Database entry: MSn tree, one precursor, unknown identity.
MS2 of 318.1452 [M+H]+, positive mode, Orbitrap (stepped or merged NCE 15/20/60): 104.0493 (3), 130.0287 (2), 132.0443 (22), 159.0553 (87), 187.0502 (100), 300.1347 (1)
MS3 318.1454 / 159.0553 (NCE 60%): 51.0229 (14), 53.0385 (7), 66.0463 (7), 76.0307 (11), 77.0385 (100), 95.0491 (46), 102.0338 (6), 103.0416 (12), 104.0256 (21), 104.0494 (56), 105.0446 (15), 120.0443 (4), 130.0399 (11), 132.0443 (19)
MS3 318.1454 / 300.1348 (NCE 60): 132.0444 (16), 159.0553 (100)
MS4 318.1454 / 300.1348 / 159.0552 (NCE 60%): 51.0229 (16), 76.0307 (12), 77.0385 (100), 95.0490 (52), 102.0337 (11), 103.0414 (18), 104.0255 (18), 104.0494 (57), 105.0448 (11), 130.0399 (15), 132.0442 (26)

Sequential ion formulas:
C16H20N3O4+, minus C7H13NO3 gives C9H7N2O+
C16H20N3O4+, minus H2O gives C16H18N3O3+, minus C7H11NO2 gives C9H7N2O+
Formula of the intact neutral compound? C16H19N3O4
Write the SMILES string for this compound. CC(C)CC(NC(=O)Cn1ncc2ccccc2c1=O)C(=O)O
